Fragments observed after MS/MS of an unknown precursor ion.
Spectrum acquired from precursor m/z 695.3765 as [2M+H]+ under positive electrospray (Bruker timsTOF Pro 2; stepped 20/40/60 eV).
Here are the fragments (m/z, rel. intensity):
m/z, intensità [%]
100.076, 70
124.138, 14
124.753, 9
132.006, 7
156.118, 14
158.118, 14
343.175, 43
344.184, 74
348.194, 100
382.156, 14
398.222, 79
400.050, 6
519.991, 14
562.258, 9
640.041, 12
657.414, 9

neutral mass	347.1845
precursor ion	C36H51N6O8+
fragments	100.076 C5H10NO+
diagnostic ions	100.076 = methylene-morpholinium
formula	C18H25N3O4
rdbe	8
groups	amide, lactam, tertiary amine, benzene ring, morpholine
smiles	CN1C(=O)C(C)(C)COc2ccc(NC(=O)CN3CCOCC3)cc21
